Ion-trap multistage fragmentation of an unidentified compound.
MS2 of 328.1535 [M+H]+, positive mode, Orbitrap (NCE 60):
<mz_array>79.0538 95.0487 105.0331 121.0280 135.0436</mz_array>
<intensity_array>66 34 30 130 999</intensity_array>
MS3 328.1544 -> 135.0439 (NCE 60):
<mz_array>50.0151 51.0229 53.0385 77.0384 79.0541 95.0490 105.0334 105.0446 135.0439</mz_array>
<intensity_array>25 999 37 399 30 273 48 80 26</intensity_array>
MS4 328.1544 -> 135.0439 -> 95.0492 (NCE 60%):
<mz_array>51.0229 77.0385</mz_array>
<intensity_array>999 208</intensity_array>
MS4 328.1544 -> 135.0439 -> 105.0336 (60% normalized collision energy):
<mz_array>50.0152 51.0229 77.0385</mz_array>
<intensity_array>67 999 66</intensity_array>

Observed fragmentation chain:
C19H22NO4+ -(C11H15NO2)-> C8H7O2+ -(C2O)-> C6H7O+
C19H22NO4+ -(C11H15NO2)-> C8H7O2+ -(CH2O)-> C7H5O+
formula: C19H21NO4
smiles: CCCCOc1ccc(C(=O)NCc2ccc3c(c2)OCO3)cc1
